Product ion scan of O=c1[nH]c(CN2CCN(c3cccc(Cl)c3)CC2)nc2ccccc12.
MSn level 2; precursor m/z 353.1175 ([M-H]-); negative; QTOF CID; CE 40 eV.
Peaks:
126.0110 (36%) | 144.0311 (3%) | 145.0415 (10%) | 158.0489 (100%)
171.0543 (3%) | 184.0514 (42%) | 186.0673 (8%) | 186.0719 (3%)
198.0671 (10%) | 200.0841 (32%) | 214.0985 (54%) | 353.1174 (44%)
